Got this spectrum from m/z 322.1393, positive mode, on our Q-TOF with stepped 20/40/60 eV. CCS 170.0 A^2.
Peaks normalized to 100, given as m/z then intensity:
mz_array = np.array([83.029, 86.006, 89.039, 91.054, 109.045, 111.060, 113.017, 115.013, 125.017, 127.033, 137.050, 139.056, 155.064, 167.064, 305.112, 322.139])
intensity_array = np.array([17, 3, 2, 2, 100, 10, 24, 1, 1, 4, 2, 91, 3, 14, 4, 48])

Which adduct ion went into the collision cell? [M+H]+
Neutral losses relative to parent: H3N (ammonia) to 305.112
What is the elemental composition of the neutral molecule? C16H20FN3OS
Resolved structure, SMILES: COc1ccc(F)cc1CNC1CCN(c2nccs2)CC1
